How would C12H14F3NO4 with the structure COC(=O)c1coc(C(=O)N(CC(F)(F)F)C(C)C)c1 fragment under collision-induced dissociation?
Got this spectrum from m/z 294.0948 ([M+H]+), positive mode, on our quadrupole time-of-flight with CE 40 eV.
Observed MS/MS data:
85.029 53 C4H5O2+
92.998 106
95.014 40
106.010 96 C3H2F2NO+
120.993 213
126.017 23 C3H3F3NO+
153.019 999 C7H5O4+
232.043 146 C9H8F2NO4+
234.038 22 C9H7F3NO3+
252.049 49 C9H9F3NO4+
